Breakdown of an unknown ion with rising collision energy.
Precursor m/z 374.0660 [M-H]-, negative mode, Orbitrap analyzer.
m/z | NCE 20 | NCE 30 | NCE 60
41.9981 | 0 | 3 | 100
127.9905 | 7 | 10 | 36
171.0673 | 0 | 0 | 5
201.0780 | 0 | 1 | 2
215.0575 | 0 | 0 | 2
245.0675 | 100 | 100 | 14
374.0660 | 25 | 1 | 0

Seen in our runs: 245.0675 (C11H9N4O3-) tops the low-energy scan, 41.9981 (CNO-) tops the high-energy scan.
Fragments: 245.0675 C11H9N4O3-, 127.9905 C5H3ClNO-, 41.9981 CNO-
Formula: C16H14ClN5O4
Smiles: Cn1c(=O)[nH]c(=O)c2cc(C(=O)NCCOc3ncccc3Cl)cnc21
